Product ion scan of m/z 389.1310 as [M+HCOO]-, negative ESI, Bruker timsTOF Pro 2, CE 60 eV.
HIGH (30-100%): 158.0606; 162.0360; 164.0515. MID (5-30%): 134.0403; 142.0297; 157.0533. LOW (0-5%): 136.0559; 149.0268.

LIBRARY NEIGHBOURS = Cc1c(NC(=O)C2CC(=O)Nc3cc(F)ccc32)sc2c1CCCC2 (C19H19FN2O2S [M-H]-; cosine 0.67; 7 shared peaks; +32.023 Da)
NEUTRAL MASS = 344.1336
FORMULA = C19H18F2N2O2
PRECURSOR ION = C20H19F2N2O4-
RDBE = 11
SMILES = c12ccc(C(C)NC(=O)CCc3ccc(F)cc3F)cc1CC(=O)N2
NAME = 3-(2,4-difluorophenyl)-N-[1-(2-oxo-2,3-dihydro-1H-indol-5-yl)ethyl]propanamide
